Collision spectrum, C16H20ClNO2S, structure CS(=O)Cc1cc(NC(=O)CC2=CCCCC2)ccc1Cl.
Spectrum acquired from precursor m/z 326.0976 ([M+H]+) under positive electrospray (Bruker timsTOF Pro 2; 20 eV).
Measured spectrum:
MAJOR, above 30% of base peak	95.0861; 262.1002; 263.1071
MODERATE, 5-30%	168.0215; 220.0895; 326.0989
MINOR, below 5%	140.0266; 142.0418; 184.0527
